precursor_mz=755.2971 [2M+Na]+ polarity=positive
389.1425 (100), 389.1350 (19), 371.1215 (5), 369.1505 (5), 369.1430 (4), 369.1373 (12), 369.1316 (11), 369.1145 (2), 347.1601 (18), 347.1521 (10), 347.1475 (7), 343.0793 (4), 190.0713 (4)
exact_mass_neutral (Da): 366.1526. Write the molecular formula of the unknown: C17H23FN4O2S. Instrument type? Bruker timsTOF Pro 2. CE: 60 eV.
